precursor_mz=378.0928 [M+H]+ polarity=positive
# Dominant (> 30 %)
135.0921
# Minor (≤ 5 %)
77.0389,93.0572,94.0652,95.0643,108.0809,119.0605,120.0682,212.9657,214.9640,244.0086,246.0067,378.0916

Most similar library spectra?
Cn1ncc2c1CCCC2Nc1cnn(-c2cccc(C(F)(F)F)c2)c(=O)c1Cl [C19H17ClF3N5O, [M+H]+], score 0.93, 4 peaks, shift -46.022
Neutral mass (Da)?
377.0851
Molecular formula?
C16H20BrN5O
Fragment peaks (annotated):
135.0921 C8H11N2+; 94.0652 C6H8N+
Which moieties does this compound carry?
amide; pyrazole; aryl bromide
SMILES:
CN(C(=O)c1[nH]nc(C2CC2)c1Br)C1CCCc2c1cnn2C
MS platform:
Bruker timsTOF Pro 2
Collision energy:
20/40/60 eV combined
Collision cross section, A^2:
184.1
